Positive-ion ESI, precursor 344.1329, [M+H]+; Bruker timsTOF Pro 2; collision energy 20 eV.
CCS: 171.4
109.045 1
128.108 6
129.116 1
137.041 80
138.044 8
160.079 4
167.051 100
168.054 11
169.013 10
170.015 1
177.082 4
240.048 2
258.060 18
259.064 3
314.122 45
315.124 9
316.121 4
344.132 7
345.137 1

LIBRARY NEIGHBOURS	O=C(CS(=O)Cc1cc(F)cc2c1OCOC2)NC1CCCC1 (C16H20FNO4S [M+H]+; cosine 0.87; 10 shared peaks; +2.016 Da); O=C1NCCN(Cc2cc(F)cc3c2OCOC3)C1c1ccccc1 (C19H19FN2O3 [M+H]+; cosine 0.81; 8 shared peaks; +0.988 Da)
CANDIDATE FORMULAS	C16H22FNO4S (+0.8 ppm), C17H15F2N5O (+3.4 ppm), C16H23ClFN3S (-8.5 ppm), C9H23ClN7O3P (-9.4 ppm); 58 CHNOPSFCl formulas within 10 ppm
FORMULA	C16H22FNO4S
PRECURSOR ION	C16H23FNO4S+
FRAGMENTS	314.122 C15H21FNO3S+; 167.051 C9H8FO2+; 137.041 C8H6FO+
RDBE	6
SMILES	CC(C(=O)NC(C)(C)C)S(=O)Cc1cc(F)cc2c1OCOC2
